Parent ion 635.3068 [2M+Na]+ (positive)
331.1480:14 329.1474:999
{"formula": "C16H22N2O4", "instrument": "Bruker timsTOF Pro 2", "collision_energy": "20 eV", "ccs": "245.5"}
